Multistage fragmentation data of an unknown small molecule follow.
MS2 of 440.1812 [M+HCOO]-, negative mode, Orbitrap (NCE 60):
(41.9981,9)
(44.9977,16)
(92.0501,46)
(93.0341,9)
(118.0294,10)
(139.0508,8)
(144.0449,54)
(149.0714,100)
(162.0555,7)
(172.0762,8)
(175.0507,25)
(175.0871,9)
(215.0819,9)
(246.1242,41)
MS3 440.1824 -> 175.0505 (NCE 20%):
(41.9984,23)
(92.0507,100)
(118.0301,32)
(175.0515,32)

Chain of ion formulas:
C23H26N3O6- -(C14H19NO4)-> C9H7N2O2-
- What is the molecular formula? C22H25N3O4
- Which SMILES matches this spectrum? CCOc1ccccc1C(=O)N1CCCC1C(=O)Nc1cccc(C(=O)NC)c1
